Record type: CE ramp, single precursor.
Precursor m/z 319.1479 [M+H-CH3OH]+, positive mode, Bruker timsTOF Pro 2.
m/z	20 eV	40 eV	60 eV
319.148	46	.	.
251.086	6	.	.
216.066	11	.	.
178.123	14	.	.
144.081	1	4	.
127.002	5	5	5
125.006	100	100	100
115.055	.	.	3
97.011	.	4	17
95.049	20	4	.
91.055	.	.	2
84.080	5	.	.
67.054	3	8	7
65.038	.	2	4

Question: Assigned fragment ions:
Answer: 178.123 C11H16NO+, 125.006 C6H5OS+, 97.011 C5H5S+, 95.049 C6H7O+
Question: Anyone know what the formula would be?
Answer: C18H26N2O3S
Question: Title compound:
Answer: N-[1-(2-cyclopropyl-2-methoxypropanoyl)piperidin-4-yl]-5-methylthiophene-2-carboxamide
Question: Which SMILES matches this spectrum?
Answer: C(=O)(NC1CCN(C(=O)C(C)(OC)C2CC2)CC1)c1ccc(C)s1
